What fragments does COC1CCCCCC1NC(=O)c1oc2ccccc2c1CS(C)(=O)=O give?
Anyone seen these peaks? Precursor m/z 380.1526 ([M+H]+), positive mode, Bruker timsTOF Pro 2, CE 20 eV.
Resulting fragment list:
348.127 100 C18H22NO4S+
380.153 75 C19H26NO5S+
300.160 31 C18H22NO3+
268.134 27 C17H18NO2+
237.022 19 C11H9O4S+
254.048 15 C11H12NO4S+
95.086 10 C7H11+
174.056 9 C10H8NO2+
240.139 7 C16H18NO+
127.112 6 C8H15O+
175.040 4
112.113 3 C7H14N+
225.128 2
Ion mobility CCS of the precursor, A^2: 188.8
